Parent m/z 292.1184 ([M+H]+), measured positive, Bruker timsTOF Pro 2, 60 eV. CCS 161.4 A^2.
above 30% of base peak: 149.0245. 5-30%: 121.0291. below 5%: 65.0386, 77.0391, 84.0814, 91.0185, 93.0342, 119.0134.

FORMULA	C15H17NO5
SMILES	O=C(O)CC1CCCCN1C(=O)c1cccc2c1OCO2
